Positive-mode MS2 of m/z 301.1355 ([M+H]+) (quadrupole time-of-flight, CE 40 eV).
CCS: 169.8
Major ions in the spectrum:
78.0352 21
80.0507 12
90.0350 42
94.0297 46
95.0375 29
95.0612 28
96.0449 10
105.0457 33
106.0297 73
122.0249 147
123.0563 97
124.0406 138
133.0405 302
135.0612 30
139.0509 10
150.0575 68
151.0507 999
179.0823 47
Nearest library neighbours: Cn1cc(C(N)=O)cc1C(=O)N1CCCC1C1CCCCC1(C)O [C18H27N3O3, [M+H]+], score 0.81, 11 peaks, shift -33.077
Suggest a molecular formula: C17H17FN2O2
What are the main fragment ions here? 151.0507 C7H7N2O2+; 124.0406 C6H6NO2+; 122.0249 C6H4NO2+
Substructure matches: amide; benzene ring; pyridine; aryl fluoride
Structure, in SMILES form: CCOc1ccc(C(=O)N2CCC2c2ccc(F)cc2)cn1
Proper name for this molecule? 2-ethoxy-5-[2-(4-fluorophenyl)azetidine-1-carbonyl]pyridine
